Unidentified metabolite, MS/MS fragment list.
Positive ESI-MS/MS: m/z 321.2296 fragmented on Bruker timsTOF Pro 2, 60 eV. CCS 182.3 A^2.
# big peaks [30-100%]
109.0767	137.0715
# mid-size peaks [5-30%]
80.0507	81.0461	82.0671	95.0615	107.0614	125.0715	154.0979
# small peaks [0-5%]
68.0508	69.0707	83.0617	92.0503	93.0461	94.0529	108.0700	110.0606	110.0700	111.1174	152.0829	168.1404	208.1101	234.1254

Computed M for [M+H]+: 321.2296 - 1.0073 = 320.2223
Got 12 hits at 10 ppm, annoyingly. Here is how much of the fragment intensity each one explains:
C17H28N4O2 +3.4 ppm, 96%
C12H29ClN8 +6.1 ppm, 47%
C12H26F2N8 -7.9 ppm, 85%
No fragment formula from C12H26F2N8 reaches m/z 152.0829, yet C17H28N4O2 explains it as C7H10N3O+.
Formula C17H28N4O2 matches the most product ion signal (+3.4 ppm, 6 rings plus double bonds).
Candidate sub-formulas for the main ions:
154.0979 C7H12N3O+, loss of C10H17NO
137.0715 C7H9N2O+, loss of C10H20N2O
125.0715 C6H9N2O+, loss of C11H20N2O
109.0767 C6H9N2+, loss of C11H20N2O2
107.0614 C6H7N2+, loss of C11H22N2O2
95.0615 C5H7N2+, loss of C12H22N2O2
82.0671 C5H8N+, loss of C12H21N3O2
81.0461 C4H5N2+, loss of C13H24N2O2
80.0507 C5H6N+, loss of C12H23N3O2
Assign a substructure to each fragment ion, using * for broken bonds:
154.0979 *NCc1cnc2n1CCOC2
137.0715 *Cc1cnc2n1CCOC2
125.0715 *c1cnc2n1CCOC2
Solution: 3-amino-2-cycloheptyl-N-({5H,6H,8H-imidazo[2,1-c][1,4]oxazin-3-yl}methyl)propanamide (C17H28N4O2), SMILES NCC(C(=O)NCc1cnc2n1CCOC2)C1CCCCCC1.
